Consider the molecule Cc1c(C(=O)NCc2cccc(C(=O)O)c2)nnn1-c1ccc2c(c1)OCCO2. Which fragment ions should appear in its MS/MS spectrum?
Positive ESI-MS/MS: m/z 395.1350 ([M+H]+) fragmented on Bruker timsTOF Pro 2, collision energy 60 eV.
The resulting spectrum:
77.039;21 "C6H5+"
107.050;17 "C7H7O+"
119.037;12 "C5H3N4+"
132.045;23 "C8H6NO+"
133.051;20
134.061;38 "C8H8NO+"
135.044;100 "C8H7O2+"
160.040;82 "C9H6NO2+"
162.056;19 "C9H8NO2+"
175.064;12
176.067;24
188.071;15
